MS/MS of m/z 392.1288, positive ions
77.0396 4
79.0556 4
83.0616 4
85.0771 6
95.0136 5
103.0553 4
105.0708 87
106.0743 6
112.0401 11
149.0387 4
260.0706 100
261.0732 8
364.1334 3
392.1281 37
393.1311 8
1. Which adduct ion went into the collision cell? [M+H]+
2. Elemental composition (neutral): C18H21N3O5S
3. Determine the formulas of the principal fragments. 112.0401 C5H6NO2+, 105.0708 C8H9+, 95.0136 C5H3O2+, 85.0771 C4H9N2+, 79.0556 C6H7+
4. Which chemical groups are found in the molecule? amide, sulfonamide, benzene ring, piperazine, furan
5. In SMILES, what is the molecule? Cc1ccc(CC(=O)N2CCN(S(=O)(=O)c3ccc(C(N)=O)o3)CC2)cc1
6. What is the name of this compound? 5-({4-[2-(4-methylphenyl)acetyl]piperazin-1-yl}sulfonyl)furan-2-carboxamide
7. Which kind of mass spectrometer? Bruker timsTOF Pro 2
8. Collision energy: stepped 20/40/60 eV
